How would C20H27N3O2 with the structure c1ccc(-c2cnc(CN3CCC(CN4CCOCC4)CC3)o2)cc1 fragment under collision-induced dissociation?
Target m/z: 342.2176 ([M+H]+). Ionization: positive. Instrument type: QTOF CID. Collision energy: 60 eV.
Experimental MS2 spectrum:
strong (>30%): 103.055
medium (5-30%): 110.097 [C7H12N+] 112.113 [C7H14N+] 105.034 158.061 [C10H8NO+] 77.039 [C6H5+]
weak (<5%): 95.074 [C6H9N+] 94.066 [C6H8N+] 82.066 [C5H8N+] 108.081 [C7H10N+]
